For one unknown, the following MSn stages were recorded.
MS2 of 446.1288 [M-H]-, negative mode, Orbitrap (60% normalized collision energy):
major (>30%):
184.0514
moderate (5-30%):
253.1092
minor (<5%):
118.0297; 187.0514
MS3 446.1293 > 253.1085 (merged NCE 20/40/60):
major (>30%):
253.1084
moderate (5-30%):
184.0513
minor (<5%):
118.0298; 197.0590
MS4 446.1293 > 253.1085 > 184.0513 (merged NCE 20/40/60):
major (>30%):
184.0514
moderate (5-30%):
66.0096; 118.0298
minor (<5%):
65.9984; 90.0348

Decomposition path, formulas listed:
C23H20N5O3S- -(C9H7NO2S)-> C14H13N4O- -(C4H7N)-> C10H6N3O-
Formula: C23H21N5O3S
Class: Diazinanes / Piperazines
Smiles: S=C(NCc1ccc2c(c1)OCO2)N1CCN(c2ncnc3c2oc2ccccc23)CC1
Name: Amuvatinib
